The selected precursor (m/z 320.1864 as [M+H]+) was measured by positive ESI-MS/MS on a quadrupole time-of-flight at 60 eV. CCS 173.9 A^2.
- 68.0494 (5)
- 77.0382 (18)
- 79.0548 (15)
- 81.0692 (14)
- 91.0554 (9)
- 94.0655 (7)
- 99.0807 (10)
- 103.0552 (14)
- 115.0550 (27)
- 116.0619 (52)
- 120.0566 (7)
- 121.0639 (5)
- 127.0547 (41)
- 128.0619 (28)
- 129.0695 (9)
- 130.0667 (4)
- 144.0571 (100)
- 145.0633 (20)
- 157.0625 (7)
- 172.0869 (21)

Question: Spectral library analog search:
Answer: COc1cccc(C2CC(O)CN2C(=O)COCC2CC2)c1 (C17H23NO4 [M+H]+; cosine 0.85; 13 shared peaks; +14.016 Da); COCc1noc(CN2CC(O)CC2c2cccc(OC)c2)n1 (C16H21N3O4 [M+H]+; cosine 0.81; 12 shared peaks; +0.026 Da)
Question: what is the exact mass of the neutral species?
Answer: 319.1784
Question: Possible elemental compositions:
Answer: C18H25NO4 (+2.4 ppm), C16H27F2NOS (+3.1 ppm), C8H23F2N7O4 (+3.6 ppm), C13H26ClN5O2 (+5.1 ppm), C15H29NO4S (-8.2 ppm); 19 CHNOPSFCl formulas within 10 ppm
Question: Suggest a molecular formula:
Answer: C18H25NO4
Question: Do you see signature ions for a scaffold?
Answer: 91.0554 = benzyl/tropylium, 77.0382 = phenyl
Question: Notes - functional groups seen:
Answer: amide, alcohol, methoxy, benzene ring, pyrrolidine
Question: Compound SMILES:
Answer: COc1cccc(C2CC(O)CN2C(=O)C2OC(C)CC2C)c1
